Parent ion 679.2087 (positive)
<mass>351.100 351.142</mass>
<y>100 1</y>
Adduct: [2M+Na]+
Formula: C17H17ClN4O
Precursor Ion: C34H34Cl2N8NaO2+
Instrument: Bruker timsTOF Pro 2
Collision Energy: 60 eV
Ccs: 250.8
